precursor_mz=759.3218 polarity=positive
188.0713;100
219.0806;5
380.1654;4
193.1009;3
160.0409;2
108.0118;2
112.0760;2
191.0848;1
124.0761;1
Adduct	[2M+H]+
Formula	C18H25N3O4S
Fragments	188.0713 C11H10NO2+
Smiles	C(C)Oc1ccc2cc(C(=O)N3CCC(CNS(C)(=O)=O)CC3)[nH]c2c1
Instrument	Bruker timsTOF Pro 2
Collision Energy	60 eV
Ccs	264.0
